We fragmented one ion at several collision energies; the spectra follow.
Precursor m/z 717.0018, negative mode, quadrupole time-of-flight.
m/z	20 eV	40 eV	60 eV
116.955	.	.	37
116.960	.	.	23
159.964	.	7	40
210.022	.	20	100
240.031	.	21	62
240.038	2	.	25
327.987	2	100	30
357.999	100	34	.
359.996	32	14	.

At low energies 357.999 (C14H13ClNO4S2-) dominates the spectrum; 210.022 (C9H8NO3S-) does so at high energies.
1. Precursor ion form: [2M-H]-
2. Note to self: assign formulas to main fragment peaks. 357.999 C14H13ClNO4S2-; 327.987 C13H11ClNO3S2-; 210.022 C9H8NO3S-; 159.964 C5H3ClNOS-
3. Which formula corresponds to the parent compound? C14H14ClNO4S2
4. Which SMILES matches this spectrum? O=C(NCc1ccc(S(=O)(=O)CCO)cc1)c1ccc(Cl)s1
5. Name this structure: 5-chloro-N-{[4-(2-hydroxyethanesulfonyl)phenyl]methyl}thiophene-2-carboxamide
